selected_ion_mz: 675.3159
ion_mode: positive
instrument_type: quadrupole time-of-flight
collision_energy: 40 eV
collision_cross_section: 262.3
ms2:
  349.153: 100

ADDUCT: [2M+Na]+
NEUTRAL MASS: 326.1630
FORMULA: C19H22N2O3
FRAGMENTS: 349.153 C19H22N2NaO3+
